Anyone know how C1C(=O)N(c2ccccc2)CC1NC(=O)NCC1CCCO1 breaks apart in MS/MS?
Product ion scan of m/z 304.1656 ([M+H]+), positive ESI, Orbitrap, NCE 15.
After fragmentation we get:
85.0645:43[C5H9O+] 102.0910:999[C5H12NO+] 145.0969:292[C6H13N2O2+] 160.0755:392[C10H10NO+] 177.1022:155[C10H13N2O+] 304.1657:334[C16H22N3O3+]
